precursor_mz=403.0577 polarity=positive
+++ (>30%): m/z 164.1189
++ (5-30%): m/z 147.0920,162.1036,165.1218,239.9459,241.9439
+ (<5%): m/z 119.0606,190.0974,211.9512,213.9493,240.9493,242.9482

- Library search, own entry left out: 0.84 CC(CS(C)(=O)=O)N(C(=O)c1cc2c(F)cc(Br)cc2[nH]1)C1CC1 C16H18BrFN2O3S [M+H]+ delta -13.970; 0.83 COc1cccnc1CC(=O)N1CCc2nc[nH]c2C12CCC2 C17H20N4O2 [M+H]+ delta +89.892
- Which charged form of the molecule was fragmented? [M+H]+
- Assigned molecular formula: C18H16BrFN4O
- 2D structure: O=C(c1cc2c(F)cc(Br)cc2[nH]1)N1CCC(c2cnccn2)CC1
- Record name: 6-bromo-4-fluoro-2-[4-(pyrazin-2-yl)piperidine-1-carbonyl]-1H-indole
- Instrument: Bruker timsTOF Pro 2
- Collision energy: 40 eV
- Collision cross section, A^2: 187.7
